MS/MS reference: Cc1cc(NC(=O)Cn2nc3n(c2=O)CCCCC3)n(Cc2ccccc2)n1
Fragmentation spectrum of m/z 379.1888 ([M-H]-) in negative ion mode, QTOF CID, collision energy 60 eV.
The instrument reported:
mz,intensity,formula
186.1050,5,C11H12N3-
184.0881,9,C11H10N3-
152.0828,100,C7H10N3O-
135.0818,3,
122.0357,75,C5H4N3O-
108.0554,7,C5H6N3-
95.0485,75,
